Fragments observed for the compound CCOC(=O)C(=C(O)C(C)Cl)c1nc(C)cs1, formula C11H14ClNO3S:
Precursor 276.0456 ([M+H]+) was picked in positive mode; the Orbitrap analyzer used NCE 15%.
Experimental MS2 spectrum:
230.0036 , 100
240.0688 , 37
276.0456 , 23
212.0376 , 9
166.0321 , 4
184.0426 , 3
202.0088 , 2
